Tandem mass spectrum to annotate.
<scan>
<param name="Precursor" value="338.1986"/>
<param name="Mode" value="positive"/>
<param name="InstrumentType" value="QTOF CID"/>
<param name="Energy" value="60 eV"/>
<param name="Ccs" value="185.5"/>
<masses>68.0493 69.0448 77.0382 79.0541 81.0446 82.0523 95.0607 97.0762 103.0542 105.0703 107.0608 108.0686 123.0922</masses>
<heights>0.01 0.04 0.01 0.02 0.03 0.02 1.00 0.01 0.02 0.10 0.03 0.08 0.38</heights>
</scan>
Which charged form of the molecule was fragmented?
[M+H]+
Neutral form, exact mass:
337.1903
Give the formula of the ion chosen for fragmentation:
C19H24N5O+
Fragment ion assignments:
123.0922 C7H11N2+; 108.0686 C6H8N2+; 107.0608 C6H7N2+; 105.0703 C8H9+; 95.0607 C5H7N2+; 69.0448 C3H5N2+
Fragment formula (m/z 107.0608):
C6H7N2+
The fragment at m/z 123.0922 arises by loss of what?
C12H13N3O
Which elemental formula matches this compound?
C19H23N5O
DBE:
11
Functional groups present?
amide; benzene ring; imidazole; pyrazole
Q: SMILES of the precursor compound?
CCn1ccnc1C(C)NC(=O)c1ccn(CCc2ccccc2)n1
